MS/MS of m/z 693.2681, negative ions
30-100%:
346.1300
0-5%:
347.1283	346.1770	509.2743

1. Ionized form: [2M-H]-
2. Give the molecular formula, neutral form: C19H17N5O2
3. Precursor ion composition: C38H33N10O4-
4. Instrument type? Bruker timsTOF Pro 2
5. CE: 40 eV
6. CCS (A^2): 267.6
